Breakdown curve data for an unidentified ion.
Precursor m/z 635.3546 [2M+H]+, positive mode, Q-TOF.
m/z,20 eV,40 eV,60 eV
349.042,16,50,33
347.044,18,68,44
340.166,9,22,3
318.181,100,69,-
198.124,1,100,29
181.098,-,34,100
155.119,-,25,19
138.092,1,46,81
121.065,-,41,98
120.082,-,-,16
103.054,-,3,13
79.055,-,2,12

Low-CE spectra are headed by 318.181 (C17H24N3O3+); high-CE spectra are headed by 181.098 (C9H13N2O2+).
{"formula": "C17H23N3O3", "smiles": "OCC(NC(=O)NCC(C)c1c(C)noc1C)c1ccccc1"}
